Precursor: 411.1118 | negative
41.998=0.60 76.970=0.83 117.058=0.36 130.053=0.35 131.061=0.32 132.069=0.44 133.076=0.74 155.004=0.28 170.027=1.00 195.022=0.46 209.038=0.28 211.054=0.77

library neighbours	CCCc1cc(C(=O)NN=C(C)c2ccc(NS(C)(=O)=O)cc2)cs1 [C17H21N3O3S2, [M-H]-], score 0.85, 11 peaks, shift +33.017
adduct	[M-H]-
formula	C20H20N4O4S
fragments	211.054 C9H11N2O2S-; 170.027 C7H8NO2S-; 76.970 CHO2S-
smiles	O=S(C)(=O)Nc1ccc(C(C)=NNC(=O)c2c(-c3ccccc3)noc2C)cc1
instrument	Orbitrap ID-X
collision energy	NCE 60%
